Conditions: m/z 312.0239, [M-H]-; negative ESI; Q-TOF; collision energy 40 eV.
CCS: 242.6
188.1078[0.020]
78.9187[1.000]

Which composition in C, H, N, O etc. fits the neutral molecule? C13H16BrNO3. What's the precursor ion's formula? C13H15BrNO3-. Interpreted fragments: 78.9187 Br-. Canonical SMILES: CC(C)CC(NC(=O)c1cccc(Br)c1)C(=O)O. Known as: (2R)-2-[(3-bromophenyl)formamido]-4-methylpentanoic acid.
